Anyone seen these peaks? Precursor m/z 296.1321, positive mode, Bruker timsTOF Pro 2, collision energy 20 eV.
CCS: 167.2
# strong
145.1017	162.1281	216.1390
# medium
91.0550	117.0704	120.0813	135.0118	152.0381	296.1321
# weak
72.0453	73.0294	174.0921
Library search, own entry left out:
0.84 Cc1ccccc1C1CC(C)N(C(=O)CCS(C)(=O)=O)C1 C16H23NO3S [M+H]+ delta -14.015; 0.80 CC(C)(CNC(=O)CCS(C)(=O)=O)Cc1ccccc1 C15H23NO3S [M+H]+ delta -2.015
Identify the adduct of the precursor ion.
[M+H]+
Composition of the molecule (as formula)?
C15H21NO3S
Which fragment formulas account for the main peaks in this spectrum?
216.1390 C14H18NO+; 162.1281 C11H16N+; 145.1017 C11H13+
Give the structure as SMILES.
CS(=O)(=O)CCC(=O)NC(Cc1ccccc1)C1CC1
Identify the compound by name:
N-(1-cyclopropyl-2-phenylethyl)-3-methanesulfonylpropanamide
